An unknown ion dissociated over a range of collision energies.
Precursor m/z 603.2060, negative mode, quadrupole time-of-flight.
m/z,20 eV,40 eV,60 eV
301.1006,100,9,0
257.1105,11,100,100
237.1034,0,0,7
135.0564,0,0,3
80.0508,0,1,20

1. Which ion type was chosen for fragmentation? [2M-H]-
2. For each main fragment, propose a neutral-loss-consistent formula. 80.0508 C5H6N-
3. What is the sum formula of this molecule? C16H15FN2O3
4. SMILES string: c1(C(=O)N2CCc3cc(F)c(C(=O)O)cc3C2)cc[nH]c1C
